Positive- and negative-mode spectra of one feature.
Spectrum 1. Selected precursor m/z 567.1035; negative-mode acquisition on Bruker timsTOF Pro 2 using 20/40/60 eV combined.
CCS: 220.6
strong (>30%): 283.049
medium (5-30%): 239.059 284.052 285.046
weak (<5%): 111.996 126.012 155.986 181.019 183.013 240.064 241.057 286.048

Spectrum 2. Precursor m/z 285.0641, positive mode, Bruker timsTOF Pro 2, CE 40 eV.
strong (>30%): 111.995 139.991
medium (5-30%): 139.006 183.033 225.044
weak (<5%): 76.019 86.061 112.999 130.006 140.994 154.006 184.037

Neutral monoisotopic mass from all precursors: 284.0554 from 567.1035 as [2M-H]-, 284.0568 from 285.0641 as [M+H]+.
FORMULA: C12H13ClN2O4
FRAGMENTS: from the [M+H]+ precursor, 225.044 C10H10ClN2O2+, 183.033 C8H8ClN2O+, 139.991 C6H3ClNO+, 139.006 C6H4ClN2+, 111.995 C5H3ClN+
SMILES: O=C(O)CC1COCCN1C(=O)c1ccc(Cl)cn1
